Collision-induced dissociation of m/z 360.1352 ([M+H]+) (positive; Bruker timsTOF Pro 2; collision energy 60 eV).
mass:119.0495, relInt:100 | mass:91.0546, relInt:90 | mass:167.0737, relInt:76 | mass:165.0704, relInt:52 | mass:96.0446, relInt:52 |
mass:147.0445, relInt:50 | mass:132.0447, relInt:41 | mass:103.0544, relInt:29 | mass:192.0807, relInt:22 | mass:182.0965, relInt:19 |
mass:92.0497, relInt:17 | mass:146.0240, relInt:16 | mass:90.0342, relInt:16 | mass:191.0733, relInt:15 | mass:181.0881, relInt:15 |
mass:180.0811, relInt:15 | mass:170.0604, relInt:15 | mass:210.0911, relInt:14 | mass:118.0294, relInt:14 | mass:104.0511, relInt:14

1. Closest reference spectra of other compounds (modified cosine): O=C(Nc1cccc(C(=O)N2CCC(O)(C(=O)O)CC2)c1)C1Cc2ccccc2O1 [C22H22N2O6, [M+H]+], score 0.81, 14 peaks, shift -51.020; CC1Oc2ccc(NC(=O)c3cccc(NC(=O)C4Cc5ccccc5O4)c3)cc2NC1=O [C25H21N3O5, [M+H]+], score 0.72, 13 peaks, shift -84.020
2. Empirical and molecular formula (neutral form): C21H17N3O3
3. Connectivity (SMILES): O=C(Nc1ccncc1)c1cccc(NC(=O)C2Cc3ccccc3O2)c1
